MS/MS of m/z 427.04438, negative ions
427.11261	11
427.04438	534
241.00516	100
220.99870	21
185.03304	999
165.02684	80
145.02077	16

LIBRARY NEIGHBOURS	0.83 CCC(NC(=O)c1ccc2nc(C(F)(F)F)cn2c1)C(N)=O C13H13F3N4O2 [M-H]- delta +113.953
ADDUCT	[M-H]-
CANDIDATE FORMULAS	C11H23Cl2N2O9P (-0.4 ppm), C25H13FO4S (-0.5 ppm), C13H19ClF5N2O2PS (+0.7 ppm), C18H16ClF2N2O4P (+2.9 ppm), C18H10F6N4S (-3.2 ppm); 166 CHNOPSFCl formulas within 5 ppm
FORMULA	C18H10F6N4S
PRECURSOR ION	C18H9F6N4S-
SMILES	FC(F)(F)c1ccc(Nc2nc(-c3c(C(F)(F)F)nc4ccccn34)cs2)cc1
NAME	Antitumor Compound 1
INSTRUMENT	Orbitrap ID-X
COLLISION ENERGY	stepped or merged NCE 20/45/60
